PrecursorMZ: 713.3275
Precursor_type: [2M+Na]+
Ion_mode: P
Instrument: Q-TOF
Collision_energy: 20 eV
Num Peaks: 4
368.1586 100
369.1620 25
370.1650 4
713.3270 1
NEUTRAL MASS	345.1689
FORMULA	C18H23N3O4
FRAGMENTS	368.1586 C18H23N3NaO4+
RDBE	9
